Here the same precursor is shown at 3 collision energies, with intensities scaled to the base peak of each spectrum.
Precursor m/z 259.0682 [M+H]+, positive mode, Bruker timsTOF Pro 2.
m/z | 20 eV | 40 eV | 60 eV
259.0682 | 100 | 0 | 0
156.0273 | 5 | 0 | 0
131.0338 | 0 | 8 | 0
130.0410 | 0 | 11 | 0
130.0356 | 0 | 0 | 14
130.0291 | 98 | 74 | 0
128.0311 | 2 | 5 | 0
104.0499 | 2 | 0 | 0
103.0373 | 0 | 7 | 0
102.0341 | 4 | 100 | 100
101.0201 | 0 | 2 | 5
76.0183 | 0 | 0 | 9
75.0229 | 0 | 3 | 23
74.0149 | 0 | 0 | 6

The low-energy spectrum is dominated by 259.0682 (C14H9F2N2O+), the high-energy spectrum by 102.0341 (C7H4N+).
Fragments	130.0291 C8H4NO+; 102.0341 C7H4N+; 75.0229 C6H3+
Formula	C14H8F2N2O
Smiles	c1ccc(C(=O)Nc2ccc(F)cc2F)cc1C#N
